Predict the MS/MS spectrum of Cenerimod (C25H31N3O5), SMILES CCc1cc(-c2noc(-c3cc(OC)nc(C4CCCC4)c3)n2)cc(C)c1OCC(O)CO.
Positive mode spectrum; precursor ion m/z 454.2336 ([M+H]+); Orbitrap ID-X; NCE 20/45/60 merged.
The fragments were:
# HIGH (over 30%)
177.1150 [C11H15NO+]
# MID (5 to 30%)
110.0963; 176.1072 [C11H14NO+]; 204.1020; 209.1050; 454.2333 [C25H32N3O5+]
# LOW (up to 5%)
81.0333; 222.1128
